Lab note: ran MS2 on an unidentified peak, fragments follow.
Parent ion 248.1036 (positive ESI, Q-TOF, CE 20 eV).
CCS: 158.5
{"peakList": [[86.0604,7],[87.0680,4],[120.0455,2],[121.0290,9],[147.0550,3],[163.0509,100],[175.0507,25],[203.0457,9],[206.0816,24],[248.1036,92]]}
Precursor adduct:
[M+H]+
From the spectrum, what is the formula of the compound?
C12H13N3O3
Structure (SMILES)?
CCNC(=O)COc1ccc(-c2nnco2)cc1
